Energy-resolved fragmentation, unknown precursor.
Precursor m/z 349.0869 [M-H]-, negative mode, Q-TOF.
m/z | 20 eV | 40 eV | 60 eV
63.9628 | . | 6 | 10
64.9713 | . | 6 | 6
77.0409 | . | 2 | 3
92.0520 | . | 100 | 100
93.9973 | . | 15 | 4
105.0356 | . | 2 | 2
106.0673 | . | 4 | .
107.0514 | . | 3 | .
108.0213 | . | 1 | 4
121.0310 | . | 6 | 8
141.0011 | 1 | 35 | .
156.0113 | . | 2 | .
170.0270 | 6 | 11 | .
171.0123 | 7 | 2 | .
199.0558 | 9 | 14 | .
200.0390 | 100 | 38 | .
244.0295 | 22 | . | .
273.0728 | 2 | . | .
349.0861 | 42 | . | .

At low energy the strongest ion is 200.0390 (C8H10NO3S-), but at high energy 92.0520 (C6H6N-) outgrows it.
Annotate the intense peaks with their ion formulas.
244.0295 C9H10NO5S-, 200.0390 C8H10NO3S-, 170.0270 C7H8NO2S-, 141.0011 C6H5O2S-, 93.9973 CH4NO2S-, 92.0520 C6H6N-
Formula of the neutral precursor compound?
C16H18N2O5S
In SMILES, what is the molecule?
COc1ccc(C(=O)O)cc1S(=O)(=O)N(C)CCc1ccccn1
Which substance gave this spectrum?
4-methoxy-3-{methyl[2-(pyridin-2-yl)ethyl]sulfamoyl}benzoic acid
